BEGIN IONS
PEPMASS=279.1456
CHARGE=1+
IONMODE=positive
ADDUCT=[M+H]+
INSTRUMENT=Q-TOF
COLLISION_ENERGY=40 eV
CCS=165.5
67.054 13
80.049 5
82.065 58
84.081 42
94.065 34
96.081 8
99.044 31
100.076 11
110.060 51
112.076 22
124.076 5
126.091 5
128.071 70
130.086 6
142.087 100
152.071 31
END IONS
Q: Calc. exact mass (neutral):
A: 278.1379
Q: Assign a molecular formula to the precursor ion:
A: C13H19N4O3+
Q: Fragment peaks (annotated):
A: 152.071 C8H10NO2+; 142.087 C7H12NO2+; 128.071 C6H10NO2+; 110.060 C6H8NO+; 99.044 C5H7O2+; 94.065 C6H8N+; 84.081 C5H10N+; 82.065 C5H8N+
Q: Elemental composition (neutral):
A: C13H18N4O3
Q: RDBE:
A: 7
Q: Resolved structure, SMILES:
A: O=C(O)C1CCCN(C(=O)Cn2cc(C3CC3)nn2)C1
Q: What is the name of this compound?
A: 1-[2-(4-cyclopropyl-1H-1,2,3-triazol-1-yl)acetyl]piperidine-3-carboxylic acid
